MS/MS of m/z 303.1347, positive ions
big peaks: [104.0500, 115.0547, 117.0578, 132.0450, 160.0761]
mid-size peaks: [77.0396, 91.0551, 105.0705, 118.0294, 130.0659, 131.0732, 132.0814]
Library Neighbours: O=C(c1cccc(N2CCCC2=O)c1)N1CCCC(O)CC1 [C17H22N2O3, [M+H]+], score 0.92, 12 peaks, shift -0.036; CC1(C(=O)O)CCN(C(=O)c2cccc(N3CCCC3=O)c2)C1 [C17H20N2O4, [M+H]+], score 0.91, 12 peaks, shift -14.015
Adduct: [M+H]+
Formula: C16H18N2O4
Fragments: 160.0761 C10H10NO+, 117.0578 C8H7N+, 104.0500 C7H6N+
Diagnostic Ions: 77.0396 = phenyl
Rdbe: 9
Smiles: O=C(O)C1CCN(C(=O)c2cccc(N3CCCC3=O)c2)C1
Instrument: Bruker timsTOF Pro 2
Collision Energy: 60 eV
Ccs: 171.9
